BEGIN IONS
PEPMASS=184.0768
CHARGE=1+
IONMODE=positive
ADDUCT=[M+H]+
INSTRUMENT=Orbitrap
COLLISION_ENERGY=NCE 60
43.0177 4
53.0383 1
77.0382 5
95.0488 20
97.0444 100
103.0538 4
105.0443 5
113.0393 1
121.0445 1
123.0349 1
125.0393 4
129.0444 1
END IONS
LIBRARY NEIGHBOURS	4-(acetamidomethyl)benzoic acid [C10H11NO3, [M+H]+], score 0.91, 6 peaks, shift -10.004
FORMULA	C9H10FNO2
PRECURSOR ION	C9H11FNO2+
FRAGMENTS	103.0538 C8H7+, 97.0444 C6H6F+, 77.0382 C6H5+, 43.0177 C2H3O+
GROUPS	carboxylic acid, primary amine, benzene ring, aryl fluoride
SMILES	NC(CC(=O)O)c1cccc(F)c1
